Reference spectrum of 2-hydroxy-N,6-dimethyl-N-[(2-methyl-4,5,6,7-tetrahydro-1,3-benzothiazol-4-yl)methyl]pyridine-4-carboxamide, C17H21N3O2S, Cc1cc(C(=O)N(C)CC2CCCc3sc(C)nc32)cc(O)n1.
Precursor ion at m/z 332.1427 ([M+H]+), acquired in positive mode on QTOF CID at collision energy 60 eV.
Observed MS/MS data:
81.0706, 21
91.0551, 100
97.0112, 75
108.0450, 55
125.0423, 36
136.0396, 18
150.0380, 24
166.0697, 28
